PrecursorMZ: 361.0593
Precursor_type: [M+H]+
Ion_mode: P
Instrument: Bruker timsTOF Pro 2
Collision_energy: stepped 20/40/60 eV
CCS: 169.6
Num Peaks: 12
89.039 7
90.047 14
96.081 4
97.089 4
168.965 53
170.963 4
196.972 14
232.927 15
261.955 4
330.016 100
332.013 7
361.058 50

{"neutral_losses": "CH5N (methylamine) to 330.016", "formula": "C14H21BrN2O2S", "smiles": "CNCC1CCN(S(=O)(=O)c2cc(C)ccc2Br)CC1"}
